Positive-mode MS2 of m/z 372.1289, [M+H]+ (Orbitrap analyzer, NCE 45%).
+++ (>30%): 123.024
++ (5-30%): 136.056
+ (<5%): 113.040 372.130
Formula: C18H18FN5OS
Smiles: CC(C)Nc1cc(-c2csc(N(C)C(=O)c3ccc(F)cc3)n2)ncn1
Name: FITM
